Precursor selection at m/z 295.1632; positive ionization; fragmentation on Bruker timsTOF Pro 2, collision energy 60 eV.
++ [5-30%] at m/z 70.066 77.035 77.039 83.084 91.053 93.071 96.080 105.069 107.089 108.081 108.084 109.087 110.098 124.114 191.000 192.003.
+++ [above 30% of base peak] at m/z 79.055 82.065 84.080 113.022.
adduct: [M+H]+
neutral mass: 294.1555
candidate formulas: C14H25F2O2P (-0.3 ppm), C13H21F3N2O2 (+1.4 ppm), C6H18F4N8O (+6.6 ppm), C19H19FN2 (+9.2 ppm); 21 CHNOPSFCl formulas within 10 ppm
formula: C13H21F3N2O2
fragments: 113.022 C3H4F3O+, 84.080 C5H10N+, 82.065 C5H8N+, 79.055 C6H7+, 77.039 C6H5+
smiles: CN1CCCC1C1CCCN1C(=O)COCC(F)(F)F
name: 1-{1'-methyl-[2,2'-bipyrrolidin]-1-yl}-2-(2,2,2-trifluoroethoxy)ethan-1-one
